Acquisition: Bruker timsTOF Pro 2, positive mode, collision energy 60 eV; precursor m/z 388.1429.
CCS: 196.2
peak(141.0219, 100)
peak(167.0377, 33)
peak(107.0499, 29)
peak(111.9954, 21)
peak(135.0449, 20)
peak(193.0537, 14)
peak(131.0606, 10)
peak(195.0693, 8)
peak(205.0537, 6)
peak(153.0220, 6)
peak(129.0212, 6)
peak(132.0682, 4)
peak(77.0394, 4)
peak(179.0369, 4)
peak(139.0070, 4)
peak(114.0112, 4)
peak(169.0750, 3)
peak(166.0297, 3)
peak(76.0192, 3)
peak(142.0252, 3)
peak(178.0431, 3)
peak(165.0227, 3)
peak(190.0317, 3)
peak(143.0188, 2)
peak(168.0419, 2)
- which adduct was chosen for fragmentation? [M+H]+
- Enter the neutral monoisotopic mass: 387.1350
- MolecularFormula: C20H22ClN3O3
- Fragment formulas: 167.0377 C8H8ClN2+, 141.0219 C6H6ClN2+, 107.0499 C7H7O+
- Note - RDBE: 11
- Which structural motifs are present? carboxylic acid; amide; benzene ring; pyridine; piperidine; aryl chloride
- Putative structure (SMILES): CN(Cc1ccc(C(=O)O)cc1)C(=O)C1CCN(c2ccc(Cl)cn2)CC1
